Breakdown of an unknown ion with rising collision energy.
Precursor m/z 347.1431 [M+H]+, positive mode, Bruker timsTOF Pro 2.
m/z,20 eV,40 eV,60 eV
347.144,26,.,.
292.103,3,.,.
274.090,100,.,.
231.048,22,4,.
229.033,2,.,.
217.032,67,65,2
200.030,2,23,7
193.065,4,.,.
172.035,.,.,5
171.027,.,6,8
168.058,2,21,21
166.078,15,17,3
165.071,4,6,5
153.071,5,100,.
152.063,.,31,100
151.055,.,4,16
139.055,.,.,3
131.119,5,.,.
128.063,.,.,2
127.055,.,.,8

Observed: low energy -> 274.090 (C15H16NO2S+) base peak; high energy -> 152.063 (C12H8+) base peak.
{"formula": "C18H22N2O3S", "name": "N-ethyl-2-{N-ethyl[1,1'-biphenyl]-2-sulfonamido}acetamide", "smiles": "CCNC(=O)CN(CC)S(=O)(=O)c1ccccc1-c1ccccc1"}
